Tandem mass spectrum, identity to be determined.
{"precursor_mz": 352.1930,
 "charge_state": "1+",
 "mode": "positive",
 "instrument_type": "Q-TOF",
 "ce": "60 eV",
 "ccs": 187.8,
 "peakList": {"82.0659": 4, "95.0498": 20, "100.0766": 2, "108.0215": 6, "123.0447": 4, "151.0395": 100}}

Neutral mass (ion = [M+H]+): 352.1930 - 1.0073 = 351.1857 Da.
33 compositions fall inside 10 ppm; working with C19H26FNO4 (+3.2 ppm; RDBE 7).
The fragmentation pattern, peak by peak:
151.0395 C8H7O3+, loss of C11H20FNO
82.0659 C5H8N+, loss of C14H19FO4
Interpreted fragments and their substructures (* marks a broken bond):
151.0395 *Oc1cc(OC)ccc1C(*)=O
Record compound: {1-[2-(cyclohexyloxy)-4-methoxybenzoyl]-3-fluoropyrrolidin-3-yl}methanol [C19H26FNO4] COc1ccc(C(=O)N2CCC(F)(CO)C2)c(OC2CCCCC2)c1
